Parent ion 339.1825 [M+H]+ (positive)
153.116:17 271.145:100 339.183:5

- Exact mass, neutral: 338.1743
- Which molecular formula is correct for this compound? C19H22N4O2
- Proposed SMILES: N#Cc1cccc(OC(C)C(=O)N2CCCCC2Cn2cccn2)c1
- What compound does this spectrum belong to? 3-[(1-oxo-1-{2-[(1H-pyrazol-1-yl)methyl]piperidin-1-yl}propan-2-yl)oxy]benzonitrile
- Which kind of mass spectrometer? Bruker timsTOF Pro 2
- Which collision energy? 20 eV
- Collision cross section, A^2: 175.0
